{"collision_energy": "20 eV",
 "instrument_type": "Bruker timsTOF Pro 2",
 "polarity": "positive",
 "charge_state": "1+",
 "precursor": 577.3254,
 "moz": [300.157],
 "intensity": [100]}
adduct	[2M+Na]+
neutral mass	277.1678
formula	C16H23NO3
precursor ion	C32H46N2NaO6+
